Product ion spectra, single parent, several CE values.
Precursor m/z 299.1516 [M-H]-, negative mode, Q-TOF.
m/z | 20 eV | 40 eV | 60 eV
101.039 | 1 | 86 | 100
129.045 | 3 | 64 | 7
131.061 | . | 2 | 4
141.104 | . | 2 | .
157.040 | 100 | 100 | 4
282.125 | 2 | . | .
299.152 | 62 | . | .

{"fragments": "157.040 C9H5N2O-; 129.045 C8H5N2-", "formula": "C16H20N4O2", "smiles": "O=C(N)CC1CCCN(C(=O)Cc2n[nH]c3ccccc23)C1"}
